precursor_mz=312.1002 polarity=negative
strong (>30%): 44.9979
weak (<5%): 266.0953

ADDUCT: [M+HCOO]-
FORMULA: C12H14FN3O3
SMILES: NC(=O)C1CCN(c2ccc([N+](=O)[O-])cc2F)CC1
NAME: 1-(2-Fluoro-4-nitrophenyl)piperidine-4-carboxamide
INSTRUMENT: Orbitrap ID-X
COLLISION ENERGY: 20% (normalized)
